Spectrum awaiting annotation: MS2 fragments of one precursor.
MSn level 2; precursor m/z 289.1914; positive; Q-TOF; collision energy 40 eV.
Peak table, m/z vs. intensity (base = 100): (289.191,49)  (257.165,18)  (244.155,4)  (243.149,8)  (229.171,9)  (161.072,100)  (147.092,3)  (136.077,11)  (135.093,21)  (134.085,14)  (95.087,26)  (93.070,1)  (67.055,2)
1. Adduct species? [M+H]+
2. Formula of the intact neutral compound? C17H24N2O2
3. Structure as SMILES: c12ncc(NC(=O)C3(COC)CCCCC3)cc1CCC2
